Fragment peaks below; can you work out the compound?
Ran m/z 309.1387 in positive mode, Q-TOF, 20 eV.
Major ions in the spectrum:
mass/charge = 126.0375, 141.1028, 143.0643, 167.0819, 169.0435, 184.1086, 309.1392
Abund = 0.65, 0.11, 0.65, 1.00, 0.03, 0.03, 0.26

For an [M+H]+ ion, the uncharged species has mass 309.1387 - 1.0073 = 308.1314 Da.
33 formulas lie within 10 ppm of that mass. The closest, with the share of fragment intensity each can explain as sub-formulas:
C11H21FN4O3S -1.4 ppm, 100%
C14H20N4O2S +2.4 ppm, 100%
C12H25N2O3PS -3.0 ppm, 99%
C11H24N4O2S2 -8.6 ppm, 58%
Rather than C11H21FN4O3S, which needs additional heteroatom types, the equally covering C14H20N4O2S is selected (+2.4 ppm, RDBE 7).
Subformula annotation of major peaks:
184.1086 C8H14N3O2+, loss of C6H7NS
167.0819 C8H11N2O2+, loss of C6H10N2S
143.0643 C6H11N2S+, loss of C8H10N2O2
141.1028 C7H13N2O+, loss of C7H8N2OS
126.0375 C6H8NS+, loss of C8H13N3O2
Fragment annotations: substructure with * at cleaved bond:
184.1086 *NC(=O)Nc1cc(C(C)(C)C)on1
167.0819 *C(=O)Nc1cc(C(C)(C)C)on1
143.0643 *NC(CC)c1nccs1
141.1028 *Nc1cc(C(C)(C)C)on1
So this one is 3-(5-tert-butyl-1,2-oxazol-3-yl)-1-[1-(1,3-thiazol-2-yl)propyl]urea, C14H20N4O2S, with SMILES CCC(NC(=O)Nc1cc(C(C)(C)C)on1)c1nccs1.
